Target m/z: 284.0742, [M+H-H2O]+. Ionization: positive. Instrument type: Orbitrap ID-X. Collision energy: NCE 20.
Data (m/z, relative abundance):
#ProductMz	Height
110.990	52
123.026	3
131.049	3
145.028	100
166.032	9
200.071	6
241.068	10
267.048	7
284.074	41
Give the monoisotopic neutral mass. 301.0773. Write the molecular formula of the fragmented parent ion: C16H14NO2S+. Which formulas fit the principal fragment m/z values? 267.048 C16H11O2S+; 200.071 C12H10NO2+; 166.032 C8H8NOS+; 145.028 C9H5O2+; 123.026 C7H7S+; 110.990 C5H3OS+. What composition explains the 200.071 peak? C12H10NO2+. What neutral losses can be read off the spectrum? H3N (ammonia) to 267.048. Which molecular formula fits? C16H15NO3S. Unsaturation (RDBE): 10. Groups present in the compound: amide; alcohol; benzene ring; furan; thiophene. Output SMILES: CC(O)(CNC(=O)c1cc2ccccc2o1)c1cccs1.
